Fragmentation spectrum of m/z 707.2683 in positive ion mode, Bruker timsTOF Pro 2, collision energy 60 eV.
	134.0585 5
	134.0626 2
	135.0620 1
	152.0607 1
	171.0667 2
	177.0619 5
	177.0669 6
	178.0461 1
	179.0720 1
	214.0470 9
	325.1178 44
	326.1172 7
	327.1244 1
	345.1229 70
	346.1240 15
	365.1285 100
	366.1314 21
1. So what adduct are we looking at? [2M+Na]+
2. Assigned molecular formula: C16H20F2N2O4
3. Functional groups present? carboxylic acid; urea; benzene ring; piperidine
4. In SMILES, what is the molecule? CC(NC(=O)N1CCCC(C(=O)O)C1)c1cccc(OC(F)F)c1
5. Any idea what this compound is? (3R)-1-({1-[3-(difluoromethoxy)phenyl]ethyl}carbamoyl)piperidine-3-carboxylic acid
